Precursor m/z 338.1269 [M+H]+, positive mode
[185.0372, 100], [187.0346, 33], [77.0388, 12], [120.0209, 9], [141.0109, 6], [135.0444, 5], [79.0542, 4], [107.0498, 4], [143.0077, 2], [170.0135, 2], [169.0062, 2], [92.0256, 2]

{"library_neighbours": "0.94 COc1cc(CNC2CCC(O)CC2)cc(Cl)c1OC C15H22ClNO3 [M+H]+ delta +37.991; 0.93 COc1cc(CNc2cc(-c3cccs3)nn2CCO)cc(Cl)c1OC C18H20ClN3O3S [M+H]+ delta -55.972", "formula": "C16H20ClN3O3", "diagnostic_ions": "107.0498 = hydroxybenzyl, 77.0388 = phenyl", "groups": "methoxy; tertiary amine; benzene ring; pyrrolidine; aryl chloride", "smiles": "COc1cc(CN2CCC(c3nc(C)no3)C2)cc(Cl)c1OC", "name": "5-{1-[(3-chloro-4,5-dimethoxyphenyl)methyl]pyrrolidin-3-yl}-3-methyl-1,2,4-oxadiazole", "instrument": "Bruker timsTOF Pro 2", "collision_energy": "40 eV", "ccs": "178.2"}
